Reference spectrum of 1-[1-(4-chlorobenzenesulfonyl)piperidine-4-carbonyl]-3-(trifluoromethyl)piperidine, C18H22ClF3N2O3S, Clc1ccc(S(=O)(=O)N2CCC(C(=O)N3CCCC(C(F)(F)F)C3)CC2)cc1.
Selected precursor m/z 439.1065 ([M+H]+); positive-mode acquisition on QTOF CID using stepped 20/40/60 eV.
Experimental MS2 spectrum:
30-100% | 111.0000	154.0845	174.9624	203.9889	258.0356	286.0301	439.1075
Ion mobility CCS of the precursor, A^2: 188.7
